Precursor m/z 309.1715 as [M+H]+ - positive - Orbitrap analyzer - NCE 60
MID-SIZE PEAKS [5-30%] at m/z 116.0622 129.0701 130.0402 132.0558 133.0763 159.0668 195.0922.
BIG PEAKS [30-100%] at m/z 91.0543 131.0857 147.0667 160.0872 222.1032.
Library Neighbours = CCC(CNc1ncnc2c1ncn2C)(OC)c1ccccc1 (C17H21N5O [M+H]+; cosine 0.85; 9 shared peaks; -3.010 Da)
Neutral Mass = 308.1637
Candidate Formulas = C15H29FOS2 (-0.5 ppm), C10H22ClFN8 (+0.7 ppm), C18H20N4O (+1.7 ppm); 13 CHNOPSFCl formulas within 5 ppm
Formula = C18H20N4O
Fragments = 159.0668 C8H7N4+, 147.0667 C7H7N4+, 131.0857 C10H11+, 129.0701 C10H9+, 91.0543 C7H7+
Name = N-(2-Methoxy-2-phenylbutyl)pyrido[3,4-d]pyrimidin-4-amine
Smiles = CCC(CNc1ncnc2cnccc12)(OC)c1ccccc1
